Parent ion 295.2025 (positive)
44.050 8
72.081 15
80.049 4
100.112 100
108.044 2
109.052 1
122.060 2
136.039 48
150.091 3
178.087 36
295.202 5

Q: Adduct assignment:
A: [M+H]+
Q: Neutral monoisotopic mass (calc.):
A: 294.1943
Q: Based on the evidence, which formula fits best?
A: C16H26N2O3
Q: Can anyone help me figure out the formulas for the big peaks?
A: 178.087 C10H12NO2+, 150.091 C9H12NO+, 136.039 C7H6NO2+, 100.112 C6H14N+, 80.049 C5H6N+, 72.081 C4H10N+, 44.050 C2H6N+
Q: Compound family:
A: Benzenoids > Benzene and substituted derivatives > Benzoic acids and derivatives
Q: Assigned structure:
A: CCCOc1cc(N)ccc1C(=O)OCCN(CC)CC
Q: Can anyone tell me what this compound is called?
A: Propoxycaine
Q: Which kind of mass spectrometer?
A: Orbitrap ID-X
Q: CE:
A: stepped or merged NCE 15/20/60
